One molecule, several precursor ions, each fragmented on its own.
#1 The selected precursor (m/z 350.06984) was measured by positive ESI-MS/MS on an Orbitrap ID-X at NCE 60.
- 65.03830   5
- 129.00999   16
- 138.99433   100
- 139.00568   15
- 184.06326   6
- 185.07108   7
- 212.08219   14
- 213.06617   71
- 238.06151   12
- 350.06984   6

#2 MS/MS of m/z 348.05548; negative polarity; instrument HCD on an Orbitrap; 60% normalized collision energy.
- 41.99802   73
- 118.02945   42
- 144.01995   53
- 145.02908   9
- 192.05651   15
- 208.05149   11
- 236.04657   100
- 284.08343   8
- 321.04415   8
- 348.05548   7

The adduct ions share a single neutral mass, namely 349.0626 from 350.06984 as [M+H]+, 349.0628 from 348.05548 as [M-H]-.
{"formula": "C19H12ClN3O2", "fragments": "from the [M+H]+ precursor, 238.06151 C13H8N3O2+; 212.08219 C12H10N3O+; 138.99433 C7H4ClO+", "smiles": "O=C(Nc1cncc(-c2nc3ccccc3o2)c1)c1cccc(Cl)c1"}
